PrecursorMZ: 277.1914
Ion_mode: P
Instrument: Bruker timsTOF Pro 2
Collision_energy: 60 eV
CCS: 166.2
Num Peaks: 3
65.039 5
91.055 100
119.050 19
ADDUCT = [M+H]+
NEUTRAL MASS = 276.1838
FORMULA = C16H24N2O2
FRAGMENTS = 119.050 C8H7O+; 91.055 C7H7+; 65.039 C5H5+
SMILES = Cc1ccccc1C(=O)NCC1(N(C)C)CCOCC1
